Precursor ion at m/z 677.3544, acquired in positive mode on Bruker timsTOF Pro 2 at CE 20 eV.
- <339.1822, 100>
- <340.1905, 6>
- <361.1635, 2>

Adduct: [2M+H]+
Neutral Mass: 338.1743
Formula: C19H22N4O2
